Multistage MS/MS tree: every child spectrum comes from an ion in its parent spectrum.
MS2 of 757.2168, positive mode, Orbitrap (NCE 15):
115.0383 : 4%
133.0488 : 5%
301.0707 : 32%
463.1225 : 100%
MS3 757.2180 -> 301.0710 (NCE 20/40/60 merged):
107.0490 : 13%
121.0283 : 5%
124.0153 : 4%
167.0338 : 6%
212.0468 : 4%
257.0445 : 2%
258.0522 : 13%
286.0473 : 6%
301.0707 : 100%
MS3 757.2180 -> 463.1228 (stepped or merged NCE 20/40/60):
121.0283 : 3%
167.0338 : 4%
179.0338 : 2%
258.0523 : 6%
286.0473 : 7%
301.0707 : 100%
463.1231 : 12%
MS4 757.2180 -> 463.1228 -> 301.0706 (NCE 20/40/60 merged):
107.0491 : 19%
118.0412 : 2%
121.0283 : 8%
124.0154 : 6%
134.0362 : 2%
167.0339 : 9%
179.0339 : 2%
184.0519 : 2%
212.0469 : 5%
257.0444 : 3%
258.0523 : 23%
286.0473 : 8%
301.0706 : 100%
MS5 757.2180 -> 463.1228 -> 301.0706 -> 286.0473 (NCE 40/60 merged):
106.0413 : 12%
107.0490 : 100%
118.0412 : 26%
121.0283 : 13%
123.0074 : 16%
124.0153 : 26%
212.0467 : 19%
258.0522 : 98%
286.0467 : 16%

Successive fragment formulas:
C33H41O20+ -(C17H28O14)-> C16H13O6+
C33H41O20+ -(C11H18O9)-> C22H23O11+ -(C6H10O5)-> C16H13O6+ -(CH3)-> C15H10O6+
{"adduct": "[M+H]+", "formula": "C33H40O20", "class": "Phenylpropanoids and polyketides / Flavonoids", "smiles": "COc1cc(O)c2c(=O)c(OC3OC(CO)C(O)C(O)C3OC3OCC(O)(CO)C3O)c(-c3ccc(OC4OC(CO)C(O)C(O)C4O)cc3)oc2c1", "name": "Complanatoside b", "reported_from": "Astragalus complanatus"}
